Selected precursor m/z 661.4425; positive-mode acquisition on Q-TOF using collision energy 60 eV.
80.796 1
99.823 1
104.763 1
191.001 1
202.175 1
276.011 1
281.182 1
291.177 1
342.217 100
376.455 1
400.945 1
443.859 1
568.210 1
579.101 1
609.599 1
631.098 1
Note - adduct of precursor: [2M+Na]+
Neutral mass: 319.2260
Best-fit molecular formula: C18H29N3O2
Groups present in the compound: amide, tertiary amine, piperidine, pyrrolidine
Structure, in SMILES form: CC(C)(C)c1cnc(CCC(=O)NC2CCN3CCCC3C2)o1
